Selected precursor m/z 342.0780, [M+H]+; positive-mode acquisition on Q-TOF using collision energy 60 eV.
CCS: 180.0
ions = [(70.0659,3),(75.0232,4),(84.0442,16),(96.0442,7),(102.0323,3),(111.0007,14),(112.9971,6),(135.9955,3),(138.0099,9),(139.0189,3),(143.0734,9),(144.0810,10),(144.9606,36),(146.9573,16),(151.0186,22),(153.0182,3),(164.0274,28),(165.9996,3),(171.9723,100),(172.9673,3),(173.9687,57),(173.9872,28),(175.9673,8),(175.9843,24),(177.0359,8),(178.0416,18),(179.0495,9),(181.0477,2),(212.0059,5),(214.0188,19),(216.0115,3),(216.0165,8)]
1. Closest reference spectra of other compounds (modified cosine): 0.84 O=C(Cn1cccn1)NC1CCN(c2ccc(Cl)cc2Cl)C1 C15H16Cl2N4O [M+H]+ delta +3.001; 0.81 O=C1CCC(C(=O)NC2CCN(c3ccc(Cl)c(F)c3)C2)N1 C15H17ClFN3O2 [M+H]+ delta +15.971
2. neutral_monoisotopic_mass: 341.0698
3. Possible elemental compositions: C13H16ClN5O2S (-1.8 ppm), C15H17Cl2N3O2 (+2.8 ppm), C8H11ClF3N9O (-5.8 ppm); 95 CHNOPSFCl formulas within 10 ppm
4. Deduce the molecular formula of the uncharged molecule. C15H17Cl2N3O2
5. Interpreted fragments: 214.0188 C10H10Cl2N+, 173.9872 C7H6Cl2N+, 171.9723 C7H4Cl2N+, 164.0274 C9H7ClN+, 144.9606 C6H3Cl2+
6. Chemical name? N-[1-(2,4-dichlorophenyl)pyrrolidin-3-yl]-5-oxopyrrolidine-3-carboxamide
7. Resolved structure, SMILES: c1cc(Cl)cc(Cl)c1N1CCC(NC(=O)C2CNC(=O)C2)C1
